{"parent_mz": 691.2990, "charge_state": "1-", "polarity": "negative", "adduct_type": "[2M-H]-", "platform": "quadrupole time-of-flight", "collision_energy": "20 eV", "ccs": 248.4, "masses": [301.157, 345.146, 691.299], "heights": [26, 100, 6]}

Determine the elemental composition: C18H22N2O5
In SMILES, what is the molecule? CN1C(=O)COc2ccc(NC(=O)C3(C(=O)O)C(C)(C)C3(C)C)cc21
